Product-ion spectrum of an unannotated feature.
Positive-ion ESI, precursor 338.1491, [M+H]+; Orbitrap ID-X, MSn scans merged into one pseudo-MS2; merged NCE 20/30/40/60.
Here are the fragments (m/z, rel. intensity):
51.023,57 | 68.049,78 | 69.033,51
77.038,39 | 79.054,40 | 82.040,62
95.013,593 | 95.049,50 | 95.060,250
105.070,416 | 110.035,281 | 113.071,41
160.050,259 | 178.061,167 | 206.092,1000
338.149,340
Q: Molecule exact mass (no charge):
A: 337.1426
Q: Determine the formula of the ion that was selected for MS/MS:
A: C19H20N3O3+
Q: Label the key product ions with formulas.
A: 206.092 C10H12N3O2+, 178.061 C8H8N3O2+, 160.050 C8H6N3O+, 105.070 C8H9+, 95.060 C5H7N2+
Q: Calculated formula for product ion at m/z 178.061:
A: C8H8N3O2+
Q: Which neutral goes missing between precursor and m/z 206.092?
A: C9H8O
Q: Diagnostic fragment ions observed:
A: 77.038 = phenyl
Q: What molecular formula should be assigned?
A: C19H19N3O3
Q: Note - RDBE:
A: 12
Q: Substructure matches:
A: amide, benzene ring, pyrrolidine, furan
Q: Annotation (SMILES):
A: Cc1ccccc1CC(=O)N1CCC(c2noc(-c3ccco3)n2)C1
